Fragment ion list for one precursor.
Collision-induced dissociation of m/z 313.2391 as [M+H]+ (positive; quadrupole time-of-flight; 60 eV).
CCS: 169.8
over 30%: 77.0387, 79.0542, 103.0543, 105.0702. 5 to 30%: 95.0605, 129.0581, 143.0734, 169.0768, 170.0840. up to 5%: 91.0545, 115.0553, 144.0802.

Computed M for [M+H]+: 313.2391 - 1.0073 = 312.2318
Formula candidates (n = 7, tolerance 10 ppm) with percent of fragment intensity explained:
C19H28N4 +1.4 ppm, 100%
C16H29FN4O -2.3 ppm, 80%
C16H32N4S -9.4 ppm, 74%
C19H28N4 is favoured by the fragmentation data (+1.4 ppm; RDBE 8).
Subformula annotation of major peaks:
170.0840 C11H10N2+, loss of C8H19N2
169.0768 C11H9N2+, loss of C8H20N2
143.0734 C10H9N+, loss of C9H20N3
129.0581 C9H7N+, loss of C10H22N3
105.0702 C8H9+, loss of C11H20N4
103.0543 C8H7+, loss of C11H22N4
95.0605 C5H7N2+, loss of C14H22N2
79.0542 C6H7+, loss of C13H22N4
77.0387 C6H5+, loss of C13H24N4; phenyl
Bond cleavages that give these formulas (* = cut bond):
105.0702 *Cc1cccc(C*)c1
103.0543 *Cc1cccc(C*)c1
95.0605 *Cc1c[nH]nc1C
79.0542 *c1cccc(*)c1
Final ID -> Cc1n[nH]cc1CNCc1cccc(CN2CCC(C)CC2)c1 | C19H28N4
